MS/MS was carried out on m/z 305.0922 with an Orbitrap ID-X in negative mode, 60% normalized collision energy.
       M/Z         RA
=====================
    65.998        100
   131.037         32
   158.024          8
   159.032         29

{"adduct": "[M-H]-", "neutral_mass": "306.1004", "formula": "C18H14N2O3", "rdbe": "13", "smiles": "N#CC(=Cc1ccc(O)c(O)c1)C(=O)N1CCc2ccccc21", "name": "Tyrphostin AG 528"}
